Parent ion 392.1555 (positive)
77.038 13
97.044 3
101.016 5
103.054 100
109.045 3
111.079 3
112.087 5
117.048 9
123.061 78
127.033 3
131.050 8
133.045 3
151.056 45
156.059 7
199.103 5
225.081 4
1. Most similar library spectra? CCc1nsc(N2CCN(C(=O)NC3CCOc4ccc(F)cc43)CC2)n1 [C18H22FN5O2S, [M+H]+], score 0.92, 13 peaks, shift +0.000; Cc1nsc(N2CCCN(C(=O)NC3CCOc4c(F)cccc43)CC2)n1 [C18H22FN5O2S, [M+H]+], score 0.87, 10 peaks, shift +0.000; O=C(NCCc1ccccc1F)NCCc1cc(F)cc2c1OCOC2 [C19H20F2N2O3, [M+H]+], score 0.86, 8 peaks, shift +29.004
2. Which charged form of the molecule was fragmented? [M+H]+
3. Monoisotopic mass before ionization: 391.1478
4. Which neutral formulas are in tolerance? C18H19F6N3 (-0.2 ppm), C18H22FN5O2S (+1.0 ppm), C15H23F2N5O3S (-1.9 ppm), C14H31Cl2N3O3S (+4.9 ppm), C25H23ClFN (-5.3 ppm); 109 CHNOPSFCl formulas within 10 ppm
5. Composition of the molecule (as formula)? C18H22FN5O2S
6. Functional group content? urea, benzene ring, piperazine, aryl fluoride
7. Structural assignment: CCc1nsc(N2CCN(C(=O)NC3CCOc4c(F)cccc43)CC2)n1
8. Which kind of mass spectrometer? Bruker timsTOF Pro 2
9. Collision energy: 60 eV
10. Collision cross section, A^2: 186.9
